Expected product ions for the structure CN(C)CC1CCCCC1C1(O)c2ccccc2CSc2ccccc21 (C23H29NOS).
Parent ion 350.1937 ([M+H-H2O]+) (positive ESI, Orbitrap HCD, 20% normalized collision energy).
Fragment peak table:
Strong, 30-100%: m/z 350.1934 [C23H28NS+], 58.0647 [C3H8N+]
Medium, 5-30%: m/z 235.0531
Weak, 0-5%: m/z 305.1360 [C21H21S+], 223.0570 [C15H11S+], 211.0561
